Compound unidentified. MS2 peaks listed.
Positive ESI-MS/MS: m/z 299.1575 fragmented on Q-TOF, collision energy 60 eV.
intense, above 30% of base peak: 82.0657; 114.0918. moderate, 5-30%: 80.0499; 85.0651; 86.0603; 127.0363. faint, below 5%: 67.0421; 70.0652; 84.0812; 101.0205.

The [M+H]+ assignment implies a neutral mass of 299.1575 - 1.0073 = 298.1502 Da.
Tolerance 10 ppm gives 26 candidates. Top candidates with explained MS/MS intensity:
C10H18N8O3 +0.1 ppm, 100%
C15H20F2N2O2 +3.2 ppm, 100%
C15H23FN2OS -4.3 ppm, 100%
C14H22N2O5 -8.9 ppm, 99%
C10H23FN4O3S +9.2 ppm, 95%
Tie-break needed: C15H20F2N2O2 = C10H18N8O3 on fragment coverage. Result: C15H20F2N2O2 (+3.2 ppm, RDBE 6).
Fragment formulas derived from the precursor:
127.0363 C7H5F2+, loss of C8H16N2O2
114.0918 C6H12NO+, loss of C9H9F2NO
86.0603 C4H8NO+, loss of C11H13F2NO
85.0651 C5H9O+, loss of C10H12F2N2O
82.0657 C5H8N+, loss of C10H13F2NO2
80.0499 C5H6N+, loss of C10H15F2NO2
67.0421 C4H5N+, loss of C11H16F2NO2
These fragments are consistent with N-[(2,4-difluorophenyl)methyl]-2-(methoxymethyl)-N-methylpyrrolidine-2-carboxamide, C15H20F2N2O2 (COCC1(C(=O)N(C)Cc2ccc(F)cc2F)CCCN1).
